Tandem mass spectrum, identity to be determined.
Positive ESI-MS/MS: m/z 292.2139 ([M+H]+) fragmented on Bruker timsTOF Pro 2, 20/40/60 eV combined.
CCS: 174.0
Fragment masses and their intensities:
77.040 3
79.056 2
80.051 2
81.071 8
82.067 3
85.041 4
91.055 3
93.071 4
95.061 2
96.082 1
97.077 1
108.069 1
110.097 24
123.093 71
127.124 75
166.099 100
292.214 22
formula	C15H25N5O
smiles	Cc1cc(CCNC(=O)N2CC(N)C3(CCC3)C2)nn1C
name	8-amino-N-[2-(1,5-dimethyl-1H-pyrazol-3-yl)ethyl]-6-azaspiro[3.4]octane-6-carboxamide
